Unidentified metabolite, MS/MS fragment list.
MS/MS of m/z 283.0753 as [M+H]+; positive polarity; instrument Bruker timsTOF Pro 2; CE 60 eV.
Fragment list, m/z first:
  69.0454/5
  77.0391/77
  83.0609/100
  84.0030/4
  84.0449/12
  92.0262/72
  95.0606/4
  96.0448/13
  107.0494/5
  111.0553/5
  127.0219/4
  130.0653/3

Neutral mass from [M+H]+: 283.0753 - 1.0073 = 282.0680 Da.
Neutral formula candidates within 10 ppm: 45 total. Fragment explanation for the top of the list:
C10H8F2N6O2 +1.2 ppm, 100%
C12H14N2O4S +2.1 ppm, 100%
C13H10N6S -2.6 ppm, 100%
Fragment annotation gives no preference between C12H14N2O4S and C13H10N6S; C12H14N2O4S is the formula (+2.1 ppm, RDBE 7).
Annotated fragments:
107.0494 C7H7O+, loss of C5H8N2O3S
96.0448 C5H6NO+, loss of C7H9NO3S
92.0262 C6H4O+, loss of C6H11N2O3S
84.0449 C4H6NO+, loss of C8H9NO3S
83.0609 C4H7N2+, loss of C8H8O4S
77.0391 C6H5+, loss of C6H10N2O4S; phenyl
69.0454 C3H5N2+, loss of C9H10O4S
Fragment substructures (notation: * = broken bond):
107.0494 *c1cccc(OC)c1
96.0448 *Cc1ocnc1C
92.0262 *Oc1cccc(*)c1
84.0449 *c1ocnc1C
Assigned: 3-methoxy-N-[(4-methyl-1,3-oxazol-5-yl)methyl]benzene-1-sulfonamide / C12H14N2O4S / COc1cccc(S(=O)(=O)NCc2ocnc2C)c1
